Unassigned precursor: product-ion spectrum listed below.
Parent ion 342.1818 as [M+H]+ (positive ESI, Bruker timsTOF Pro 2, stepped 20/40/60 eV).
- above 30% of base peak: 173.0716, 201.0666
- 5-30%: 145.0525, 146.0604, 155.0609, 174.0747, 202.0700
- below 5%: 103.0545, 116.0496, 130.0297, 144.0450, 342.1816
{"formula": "C19H23N3O3", "smiles": "Cc1nn(CC(=O)N(CC2CCOC2)C2CC2)c(=O)c2ccccc12"}
